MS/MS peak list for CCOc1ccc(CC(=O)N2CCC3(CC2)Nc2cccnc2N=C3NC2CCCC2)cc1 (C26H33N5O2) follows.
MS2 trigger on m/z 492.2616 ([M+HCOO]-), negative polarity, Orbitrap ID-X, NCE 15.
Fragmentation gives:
446.2562   1.00 (C26H32N5O2-)
284.1873   0.08
44.9976   0.11
